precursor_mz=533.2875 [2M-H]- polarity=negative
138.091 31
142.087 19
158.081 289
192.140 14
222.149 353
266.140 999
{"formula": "C14H21NO4", "fragments": "266.140 C14H20NO4-; 222.149 C13H20NO2-; 158.081 C7H12NO3-", "rdbe": "5", "groups": "carboxylic acid, amide", "smiles": "O=C(O)CN(C(=O)C1CC=CCC1)C1CCOCC1", "name": "2-[1-(cyclohex-3-en-1-yl)-N-(oxan-4-yl)formamido]acetic acid", "instrument": "Bruker timsTOF Pro 2", "collision_energy": "40 eV", "ccs": "232.4"}
